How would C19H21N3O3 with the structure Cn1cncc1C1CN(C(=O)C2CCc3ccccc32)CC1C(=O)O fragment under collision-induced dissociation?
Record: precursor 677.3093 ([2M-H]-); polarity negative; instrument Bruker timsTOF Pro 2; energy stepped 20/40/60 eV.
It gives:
121.0779 -> 35 = C7H9N2-
194.0942 -> 260 = C9H12N3O2-
294.1611 -> 22 = C18H20N3O-
338.1516 -> 999 = C19H20N3O3-
Ion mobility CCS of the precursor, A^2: 257.8
